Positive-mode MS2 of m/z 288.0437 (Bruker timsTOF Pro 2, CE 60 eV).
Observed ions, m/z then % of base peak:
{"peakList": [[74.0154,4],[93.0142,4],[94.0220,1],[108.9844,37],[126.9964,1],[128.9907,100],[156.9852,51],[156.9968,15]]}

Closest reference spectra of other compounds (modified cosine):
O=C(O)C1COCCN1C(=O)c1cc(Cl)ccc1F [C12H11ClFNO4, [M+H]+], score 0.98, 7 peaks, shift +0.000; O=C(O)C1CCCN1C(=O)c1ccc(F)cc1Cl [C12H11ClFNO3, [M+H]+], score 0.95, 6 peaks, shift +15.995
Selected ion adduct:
[M+H]+
Uncharged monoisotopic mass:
287.0361
Formula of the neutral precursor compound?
C12H11ClFNO4
Give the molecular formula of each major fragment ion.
156.9852 C7H3ClFO+, 128.9907 C6H3ClF+, 108.9844 C6H2Cl+, 93.0142 C6H2F+, 74.0154 C6H2+
RDB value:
7
SMILES:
O=C(O)C1COCCN1C(=O)c1ccc(Cl)cc1F
Name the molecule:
4-(4-chloro-2-fluorobenzoyl)morpholine-3-carboxylic acid
